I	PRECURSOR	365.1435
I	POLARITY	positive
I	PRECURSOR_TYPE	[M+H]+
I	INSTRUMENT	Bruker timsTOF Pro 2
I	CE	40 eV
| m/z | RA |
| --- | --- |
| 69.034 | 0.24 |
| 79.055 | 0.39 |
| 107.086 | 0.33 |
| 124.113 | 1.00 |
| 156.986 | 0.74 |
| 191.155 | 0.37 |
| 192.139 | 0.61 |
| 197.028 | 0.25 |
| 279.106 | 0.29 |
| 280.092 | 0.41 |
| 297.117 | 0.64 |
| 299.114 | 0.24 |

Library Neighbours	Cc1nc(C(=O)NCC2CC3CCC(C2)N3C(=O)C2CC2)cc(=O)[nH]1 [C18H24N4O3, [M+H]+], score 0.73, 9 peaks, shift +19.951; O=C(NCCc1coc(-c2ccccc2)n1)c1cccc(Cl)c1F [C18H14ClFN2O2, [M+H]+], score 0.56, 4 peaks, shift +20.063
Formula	C19H22ClFN2O2
Smiles	O=C(NCC1CC2(CCC2)CN1C(=O)C1CC1)c1ccc(F)c(Cl)c1
